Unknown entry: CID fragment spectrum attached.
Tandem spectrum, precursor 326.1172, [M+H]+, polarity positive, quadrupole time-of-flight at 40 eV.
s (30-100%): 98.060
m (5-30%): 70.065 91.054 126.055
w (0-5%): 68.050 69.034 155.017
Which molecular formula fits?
C14H19N3O4S
Substance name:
N-{[3-(methylsulfamoyl)phenyl]methyl}-2-(2-oxopyrrolidin-1-yl)acetamide
Assigned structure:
CNS(=O)(=O)c1cccc(CNC(=O)CN2CCCC2=O)c1
